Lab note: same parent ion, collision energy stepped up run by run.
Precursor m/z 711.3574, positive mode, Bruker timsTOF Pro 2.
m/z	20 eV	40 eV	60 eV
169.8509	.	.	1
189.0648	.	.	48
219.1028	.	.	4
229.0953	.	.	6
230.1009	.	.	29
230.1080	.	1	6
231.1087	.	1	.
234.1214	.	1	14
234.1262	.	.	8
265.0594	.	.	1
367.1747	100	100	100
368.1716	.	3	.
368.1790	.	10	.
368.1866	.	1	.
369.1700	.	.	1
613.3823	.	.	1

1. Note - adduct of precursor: [2M+Na]+
2. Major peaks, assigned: 367.1747 C18H24N4NaO3+; 189.0648 C10H9N2O2+
3. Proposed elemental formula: C18H24N4O3
4. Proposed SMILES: CCCc1cc(C(=O)N2CCC(Oc3cccnc3N(C)C)C2)no1
